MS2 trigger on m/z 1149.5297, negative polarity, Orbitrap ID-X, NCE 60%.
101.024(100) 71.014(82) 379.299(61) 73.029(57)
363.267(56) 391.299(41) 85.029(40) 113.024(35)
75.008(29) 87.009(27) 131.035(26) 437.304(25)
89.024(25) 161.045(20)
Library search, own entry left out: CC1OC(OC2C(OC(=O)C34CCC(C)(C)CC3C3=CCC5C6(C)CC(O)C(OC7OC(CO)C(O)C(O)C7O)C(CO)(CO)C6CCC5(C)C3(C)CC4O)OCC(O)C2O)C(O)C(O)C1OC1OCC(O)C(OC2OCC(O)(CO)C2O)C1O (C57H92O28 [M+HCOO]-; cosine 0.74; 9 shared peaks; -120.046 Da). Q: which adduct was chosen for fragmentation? [M-H]-. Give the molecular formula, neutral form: C54H86O26. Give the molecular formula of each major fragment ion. 101.024 C4H5O3-; 73.029 C3H5O2-; 71.014 C3H3O2-. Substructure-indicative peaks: 113.024 = hexuronic-acid or hexose ring fragment. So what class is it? Prenol lipids / Terpene glycosides. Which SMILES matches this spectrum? CC1OC(OC2C(CO)OC(OCC3OC(OC(=O)C45CCC6(C)C(=CCC7C8(C)CC(O)C(O)C(C)(C(=O)O)C8CCC76C)C4CC(C)(C)CC5O)C(OC4OC(CO)C(O)C(O)C4O)C(O)C3O)C(O)C2O)C(O)C(O)C1O.
